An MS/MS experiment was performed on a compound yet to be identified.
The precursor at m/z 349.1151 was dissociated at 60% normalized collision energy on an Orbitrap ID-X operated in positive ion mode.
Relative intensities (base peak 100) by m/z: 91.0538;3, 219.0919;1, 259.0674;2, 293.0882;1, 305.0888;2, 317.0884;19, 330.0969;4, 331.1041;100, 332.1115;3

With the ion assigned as [M+H]+, the free molecule has mass 349.1151 - 1.0073 = 348.1078.
formula_candidates=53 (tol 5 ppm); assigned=C21H14F2N2O; error=+1.2 ppm; rdbe=15
Assigned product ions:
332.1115 C21H14F2N2+, loss of HO
331.1041 C21H13F2N2+, loss of water (H2O)
330.0969 C21H12F2N2+, loss of H3O
317.0884 C20H11F2N2+, loss of CH4O
Matched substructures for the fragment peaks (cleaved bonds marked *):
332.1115 *[n+]1ccc2c(-c3ccc(F)cc3F)ccnc2c1-c1ccccc1C
331.1041 *[n+]1ccc2c(-c3ccc(F)cc3F)ccnc2c1-c1ccccc1C
330.0969 *[n+]1ccc2c(-c3ccc(F)cc3F)ccnc2c1-c1ccccc1C
317.0884 *c1ccccc1-c1c2nccc(-c3ccc(F)cc3F)c2cc[n+]1*
Assigned: p38 MAPK-IN-1 / C21H14F2N2O / Cc1ccccc1-c1c2nccc(-c3ccc(F)cc3F)c2cc[n+]1[O-]
